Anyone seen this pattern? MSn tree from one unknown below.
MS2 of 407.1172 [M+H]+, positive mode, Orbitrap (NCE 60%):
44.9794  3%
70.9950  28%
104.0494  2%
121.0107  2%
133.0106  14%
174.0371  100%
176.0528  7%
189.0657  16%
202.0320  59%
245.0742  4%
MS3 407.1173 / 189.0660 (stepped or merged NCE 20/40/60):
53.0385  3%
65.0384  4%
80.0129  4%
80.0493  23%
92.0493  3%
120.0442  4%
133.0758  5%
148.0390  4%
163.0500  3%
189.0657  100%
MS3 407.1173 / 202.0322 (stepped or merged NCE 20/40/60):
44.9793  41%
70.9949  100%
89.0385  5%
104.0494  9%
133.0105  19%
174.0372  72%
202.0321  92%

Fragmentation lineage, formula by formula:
C21H19N4O3S+, minus C11H10N2OS gives C10H9N2O2+
C21H19N4O3S+, minus C10H11N3O2 gives C11H8NOS+
{"formula": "C21H18N4O3S", "smiles": "Cc1nc(-c2ccccc2)sc1C(=O)NCCn1nc(-c2ccco2)ccc1=O"}
